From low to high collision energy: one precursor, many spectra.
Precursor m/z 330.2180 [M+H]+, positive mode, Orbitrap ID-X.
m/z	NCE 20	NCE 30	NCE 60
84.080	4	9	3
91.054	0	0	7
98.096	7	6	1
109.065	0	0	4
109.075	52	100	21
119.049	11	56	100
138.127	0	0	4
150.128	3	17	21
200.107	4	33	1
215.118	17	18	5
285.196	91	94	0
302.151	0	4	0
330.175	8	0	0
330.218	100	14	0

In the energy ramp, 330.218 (C19H28N3O2+) starts as the base peak and 119.049 (C8H7O+) ends as it.
FORMULA	C19H27N3O2
SMILES	Cc1ccc(C(=O)N2CCC(C(N)=O)(N3CCCCC3)CC2)cc1
